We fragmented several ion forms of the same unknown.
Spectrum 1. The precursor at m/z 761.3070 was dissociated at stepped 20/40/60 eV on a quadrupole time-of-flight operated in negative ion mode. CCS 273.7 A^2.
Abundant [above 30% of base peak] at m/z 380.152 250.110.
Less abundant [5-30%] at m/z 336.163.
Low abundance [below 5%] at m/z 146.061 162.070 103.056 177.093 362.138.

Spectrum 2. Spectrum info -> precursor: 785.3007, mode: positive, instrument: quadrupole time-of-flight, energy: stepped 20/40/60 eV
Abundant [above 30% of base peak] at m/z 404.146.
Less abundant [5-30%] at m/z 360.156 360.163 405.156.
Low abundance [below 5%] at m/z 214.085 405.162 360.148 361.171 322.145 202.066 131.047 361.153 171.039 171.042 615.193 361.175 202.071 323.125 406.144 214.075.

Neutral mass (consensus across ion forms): 381.1571 from 761.3070 as [2M-H]-; 381.1557 from 785.3007 as [2M+Na]+
Formula: C22H23NO5
Fragments: from the [2M-H]- precursor, 380.152 C22H22NO5-, 336.163 C21H22NO3-, 250.110 C13H16NO4-
Smiles: c1(OC)cc2c(cc1OC)C(CC(=O)O)N(C(=O)C1Cc3ccccc31)CC2
Name: 2-(2-{bicyclo[4.2.0]octa-1,3,5-triene-7-carbonyl}-6,7-dimethoxy-1,2,3,4-tetrahydroisoquinolin-1-yl)acetic acid
